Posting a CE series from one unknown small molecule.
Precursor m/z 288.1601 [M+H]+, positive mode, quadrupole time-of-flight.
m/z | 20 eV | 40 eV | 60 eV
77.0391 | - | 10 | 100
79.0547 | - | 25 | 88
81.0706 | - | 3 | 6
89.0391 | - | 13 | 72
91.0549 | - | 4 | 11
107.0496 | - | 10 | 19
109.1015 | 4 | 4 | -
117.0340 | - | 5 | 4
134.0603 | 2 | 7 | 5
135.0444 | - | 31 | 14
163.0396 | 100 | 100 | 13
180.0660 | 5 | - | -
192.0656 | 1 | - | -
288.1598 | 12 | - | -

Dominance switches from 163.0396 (C9H7O3+) to 77.0391 (C6H5+) across the collision energy range.
formula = C17H21NO3
smiles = C=C1CCC(CNC(=O)c2cccc(CC(=O)O)c2)CC1
